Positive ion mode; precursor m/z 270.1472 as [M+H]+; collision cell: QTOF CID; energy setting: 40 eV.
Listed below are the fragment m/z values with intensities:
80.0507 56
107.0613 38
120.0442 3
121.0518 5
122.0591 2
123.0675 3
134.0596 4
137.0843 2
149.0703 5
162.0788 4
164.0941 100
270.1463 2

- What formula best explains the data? C13H15N7
- Which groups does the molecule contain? aniline nitrogen, imidazole, pyrimidine
- What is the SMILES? Cc1ncc(Cn2cnc3c(N(C)C)ncnc32)cn1
